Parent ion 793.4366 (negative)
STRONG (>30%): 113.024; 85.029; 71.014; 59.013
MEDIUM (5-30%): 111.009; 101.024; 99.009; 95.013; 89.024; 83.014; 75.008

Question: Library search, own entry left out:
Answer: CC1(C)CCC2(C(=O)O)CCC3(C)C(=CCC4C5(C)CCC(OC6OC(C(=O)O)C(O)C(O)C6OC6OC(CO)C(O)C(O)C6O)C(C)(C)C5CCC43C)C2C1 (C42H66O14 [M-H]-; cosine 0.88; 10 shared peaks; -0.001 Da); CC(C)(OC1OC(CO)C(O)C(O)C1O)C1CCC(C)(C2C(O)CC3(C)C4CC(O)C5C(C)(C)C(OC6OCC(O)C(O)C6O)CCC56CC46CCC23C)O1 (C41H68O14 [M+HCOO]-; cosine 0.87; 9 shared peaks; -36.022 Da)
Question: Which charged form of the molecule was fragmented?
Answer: [M-H]-
Question: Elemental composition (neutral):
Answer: C42H66O14
Question: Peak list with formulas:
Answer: 85.029 C4H5O2-; 71.014 C3H3O2-; 59.013 C2H3O2-
Question: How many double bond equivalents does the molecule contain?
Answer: 10
Question: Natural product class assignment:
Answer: Terpenoids; Triterpenoids; Oleanane triterpenoids
Question: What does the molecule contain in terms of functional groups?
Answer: carboxylic acid; alcohol; glycoside
Question: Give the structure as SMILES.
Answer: CC1(C)CCC2(C(=O)O)CCC3(C)C(=CCC4C5(C)CCC(OC6OC(C(=O)O)C(O)C(OC7OC(CO)C(O)C(O)C7O)C6O)C(C)(C)C5CCC43C)C2C1
Question: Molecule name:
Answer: Calenduloside G
Question: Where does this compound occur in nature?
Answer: Aralia elata, Aralia armata
Question: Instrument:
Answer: Orbitrap ID-X
Question: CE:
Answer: NCE 60
